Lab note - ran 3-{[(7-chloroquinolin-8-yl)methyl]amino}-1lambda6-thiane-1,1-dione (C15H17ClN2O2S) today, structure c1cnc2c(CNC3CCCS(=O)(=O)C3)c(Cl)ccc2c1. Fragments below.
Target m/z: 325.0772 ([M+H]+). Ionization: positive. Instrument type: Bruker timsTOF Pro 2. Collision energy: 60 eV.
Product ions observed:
114.0467; 6
140.0497; 8 [C10H6N+]
141.0578; 100 [C10H7N+]
176.0263; 32 [C10H7ClN+]
